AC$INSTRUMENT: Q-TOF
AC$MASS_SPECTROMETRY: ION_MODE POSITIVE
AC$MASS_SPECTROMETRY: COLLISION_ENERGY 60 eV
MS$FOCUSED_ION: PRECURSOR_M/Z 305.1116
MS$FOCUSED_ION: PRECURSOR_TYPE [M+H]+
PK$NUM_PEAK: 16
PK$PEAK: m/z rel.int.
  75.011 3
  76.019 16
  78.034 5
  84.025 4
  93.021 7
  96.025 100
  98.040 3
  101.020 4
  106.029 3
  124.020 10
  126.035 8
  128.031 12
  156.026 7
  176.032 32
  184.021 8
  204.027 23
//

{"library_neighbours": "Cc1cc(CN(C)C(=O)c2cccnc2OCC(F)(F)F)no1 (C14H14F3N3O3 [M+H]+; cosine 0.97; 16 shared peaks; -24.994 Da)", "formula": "C13H15F3N2O3", "name": "N-[(oxolan-3-yl)methyl]-2-(2,2,2-trifluoroethoxy)pyridine-3-carboxamide", "smiles": "O=C(NCC1CCOC1)c1cccnc1OCC(F)(F)F"}
